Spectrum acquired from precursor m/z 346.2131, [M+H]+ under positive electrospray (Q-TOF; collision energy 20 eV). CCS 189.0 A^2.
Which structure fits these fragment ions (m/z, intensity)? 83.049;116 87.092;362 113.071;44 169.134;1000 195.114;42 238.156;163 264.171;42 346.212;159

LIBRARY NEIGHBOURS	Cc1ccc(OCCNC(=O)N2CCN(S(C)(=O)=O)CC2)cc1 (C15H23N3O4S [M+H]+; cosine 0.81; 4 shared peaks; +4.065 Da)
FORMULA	C19H27N3O3
FRAGMENTS	264.171 C14H22N3O2+; 238.156 C12H20N3O2+; 195.114 C10H15N2O2+; 169.134 C9H17N2O+; 113.071 C5H9N2O+; 87.092 C4H11N2+; 83.049 C5H7O+
RDBE	8
SMILES	Cc1ccc(OCCNC(=O)N2CCN(C(=O)C3CC3C)CC2)cc1
